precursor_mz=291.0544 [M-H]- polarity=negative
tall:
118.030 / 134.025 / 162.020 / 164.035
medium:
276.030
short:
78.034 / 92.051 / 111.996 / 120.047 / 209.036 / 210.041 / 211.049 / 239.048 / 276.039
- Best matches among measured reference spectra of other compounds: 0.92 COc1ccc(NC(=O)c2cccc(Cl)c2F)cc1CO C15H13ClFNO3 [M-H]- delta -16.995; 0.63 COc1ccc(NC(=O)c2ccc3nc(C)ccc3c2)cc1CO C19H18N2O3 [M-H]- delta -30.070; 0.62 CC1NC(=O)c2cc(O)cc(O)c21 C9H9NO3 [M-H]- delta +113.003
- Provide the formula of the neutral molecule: C14H13ClN2O3
- What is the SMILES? COc1ccc(NC(=O)c2ccncc2Cl)cc1CO
- MS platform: Bruker timsTOF Pro 2
- Energy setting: 40 eV
- CCS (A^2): 169.3
